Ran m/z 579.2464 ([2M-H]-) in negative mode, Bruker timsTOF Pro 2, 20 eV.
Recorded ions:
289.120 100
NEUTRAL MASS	290.1267
FORMULA	C15H18N2O4
